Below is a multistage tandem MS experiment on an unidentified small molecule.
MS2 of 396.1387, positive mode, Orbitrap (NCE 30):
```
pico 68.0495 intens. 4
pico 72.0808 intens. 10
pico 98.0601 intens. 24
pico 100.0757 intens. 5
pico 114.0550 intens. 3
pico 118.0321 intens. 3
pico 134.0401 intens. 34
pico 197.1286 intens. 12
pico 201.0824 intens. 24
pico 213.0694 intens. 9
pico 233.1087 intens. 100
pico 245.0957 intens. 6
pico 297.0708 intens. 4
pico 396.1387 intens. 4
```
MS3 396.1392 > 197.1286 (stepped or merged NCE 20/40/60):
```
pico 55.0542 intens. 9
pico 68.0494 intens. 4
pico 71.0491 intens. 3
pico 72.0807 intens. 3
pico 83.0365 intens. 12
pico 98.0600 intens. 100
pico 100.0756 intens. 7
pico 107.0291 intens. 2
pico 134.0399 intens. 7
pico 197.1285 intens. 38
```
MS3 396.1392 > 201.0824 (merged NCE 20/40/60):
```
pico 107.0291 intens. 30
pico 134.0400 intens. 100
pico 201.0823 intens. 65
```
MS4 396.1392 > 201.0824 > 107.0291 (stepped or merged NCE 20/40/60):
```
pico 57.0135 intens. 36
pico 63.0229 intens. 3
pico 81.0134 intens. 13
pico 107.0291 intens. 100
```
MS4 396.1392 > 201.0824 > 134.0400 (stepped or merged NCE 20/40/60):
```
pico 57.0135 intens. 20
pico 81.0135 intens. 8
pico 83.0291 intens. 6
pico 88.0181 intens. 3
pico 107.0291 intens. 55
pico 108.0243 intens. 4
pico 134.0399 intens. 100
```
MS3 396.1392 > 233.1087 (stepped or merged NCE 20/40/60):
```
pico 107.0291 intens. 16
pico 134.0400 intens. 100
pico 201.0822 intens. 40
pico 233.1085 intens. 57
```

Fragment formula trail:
C18H23FN3O4S+ -(C8H6FNO2S)-> C10H17N2O2+
ADDUCT	[M+H]+
FORMULA	C18H22FN3O4S
SMILES	COC1CC(C(=O)N2CCCC2)N(S(=O)(=O)Cc2cc(C#N)ccc2F)C1
